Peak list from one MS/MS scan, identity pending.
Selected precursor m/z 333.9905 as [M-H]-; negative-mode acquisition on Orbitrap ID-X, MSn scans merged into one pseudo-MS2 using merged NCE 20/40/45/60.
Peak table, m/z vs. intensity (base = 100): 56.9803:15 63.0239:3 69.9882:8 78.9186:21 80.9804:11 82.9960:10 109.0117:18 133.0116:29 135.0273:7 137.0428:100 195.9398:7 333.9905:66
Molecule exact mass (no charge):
334.9979
Best-matching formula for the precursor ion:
C15H13BrNOS-
Which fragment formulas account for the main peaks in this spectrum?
195.9398 C7H3BrNO-; 137.0428 C8H9S-; 135.0273 C8H7S-; 133.0116 C8H5S-; 109.0117 C6H5S-; 82.9960 C4H3S-; 80.9804 C4HS-; 78.9186 Br-
Which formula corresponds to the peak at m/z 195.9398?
C7H3BrNO-
Loss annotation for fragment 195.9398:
C8H10S
Key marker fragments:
78.9186 = bromide
Proposed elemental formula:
C15H14BrNOS
Total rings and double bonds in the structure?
9
Which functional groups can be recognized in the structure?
amide, benzene ring, thiophene, aryl bromide
2D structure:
O=C(Nc1ccc(Br)cc1)c1cc2c(s1)CCCC2
